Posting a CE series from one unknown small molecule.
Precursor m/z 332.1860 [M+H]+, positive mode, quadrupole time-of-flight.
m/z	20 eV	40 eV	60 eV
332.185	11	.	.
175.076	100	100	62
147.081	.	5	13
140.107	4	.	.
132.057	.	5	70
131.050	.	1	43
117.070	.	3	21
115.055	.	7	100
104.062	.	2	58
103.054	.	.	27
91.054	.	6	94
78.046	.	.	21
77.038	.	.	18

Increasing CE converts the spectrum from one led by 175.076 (C11H11O2+) to one led by 115.055 (C9H7+).
{"fragments": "175.076 C11H11O2+, 147.081 C10H11O+, 132.057 C9H8O+, 131.050 C9H7O+, 117.070 C9H9+, 115.055 C9H7+, 104.062 C8H8+, 103.054 C8H7+", "formula": "C19H25NO4", "smiles": "COc1ccc(C(=O)NC2CC(O)C23CCOCC3)cc1C1CC1"}
